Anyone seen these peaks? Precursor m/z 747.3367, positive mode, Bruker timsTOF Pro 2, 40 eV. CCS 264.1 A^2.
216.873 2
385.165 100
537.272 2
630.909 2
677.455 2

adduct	[2M+Na]+
formula	C21H22N4O2
rdbe	13
